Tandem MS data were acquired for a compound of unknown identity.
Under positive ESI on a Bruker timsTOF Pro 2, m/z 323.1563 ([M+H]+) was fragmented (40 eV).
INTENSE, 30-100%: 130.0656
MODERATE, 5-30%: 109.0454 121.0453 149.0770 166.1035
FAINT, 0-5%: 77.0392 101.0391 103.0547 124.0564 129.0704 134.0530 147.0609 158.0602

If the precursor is [M+H]+, then M = 323.1563 - 1.0073 = 322.1490 Da.
Elemental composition C20H19FN2O (+2.7 ppm, RDBE 12), picked from 39 formulas within 10 ppm.
The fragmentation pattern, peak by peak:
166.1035 C10H13FN+, loss of C10H7NO
149.0770 C10H10F+, loss of C10H10N2O
134.0530 C9H7F+, loss of C11H13N2O
130.0656 C9H8N+, loss of C11H12FNO; indolylmethyl (quinolinium)
129.0704 C10H9+, loss of C10H11FN2O
121.0453 C8H6F+, loss of C12H14N2O
109.0454 C7H6F+, loss of C13H14N2O; fluorobenzyl
Formula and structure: C20H19FN2O; O=C(Cc1c[nH]c2ccccc12)NCC1(c2cccc(F)c2)CC1
